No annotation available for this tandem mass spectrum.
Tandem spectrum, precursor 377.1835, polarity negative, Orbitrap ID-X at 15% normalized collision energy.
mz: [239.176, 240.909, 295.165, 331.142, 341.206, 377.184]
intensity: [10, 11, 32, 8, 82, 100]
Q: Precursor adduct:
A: [M+Cl]-
Q: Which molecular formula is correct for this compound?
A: C17H30N2O5
Q: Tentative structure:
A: CCOC(=O)C1OC1C(=O)NC(CC(C)C)C(=O)NCCC(C)C
Q: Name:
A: Aloxistatin
